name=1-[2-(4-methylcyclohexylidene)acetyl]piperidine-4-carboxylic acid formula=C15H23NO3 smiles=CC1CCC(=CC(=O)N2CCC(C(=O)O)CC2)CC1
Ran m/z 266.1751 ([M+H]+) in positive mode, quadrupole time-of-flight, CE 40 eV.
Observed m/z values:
(137.097 999) = C9H13O+; (109.102 920) = C8H13+; (93.070 882) = C7H9+; (67.055 723) = C5H7+; (81.070 416) = C6H9+; (95.086 374) = C7H11+; (112.076 268) = C6H10NO+; (91.055 231) = C7H7+
